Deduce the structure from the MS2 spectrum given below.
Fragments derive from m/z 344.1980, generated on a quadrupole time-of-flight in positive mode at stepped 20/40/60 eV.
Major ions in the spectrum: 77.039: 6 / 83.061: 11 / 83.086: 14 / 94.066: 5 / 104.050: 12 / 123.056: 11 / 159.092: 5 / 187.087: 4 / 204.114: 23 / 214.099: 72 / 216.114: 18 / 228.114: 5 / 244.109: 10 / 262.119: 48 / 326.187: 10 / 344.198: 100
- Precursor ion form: [M+H]+
- Theoretical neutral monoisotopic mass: 343.1896
- Elemental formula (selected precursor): C19H26N3O3+
- Annotate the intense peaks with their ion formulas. 262.119 C13H16N3O3+; 214.099 C12H12N3O+; 204.114 C11H14N3O+
- Identify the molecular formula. C19H25N3O3
- What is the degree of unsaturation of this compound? 9
- Please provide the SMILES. Cc1c(NC(=O)COC2CCCCC2)c(=O)n(-c2ccccc2)n1C
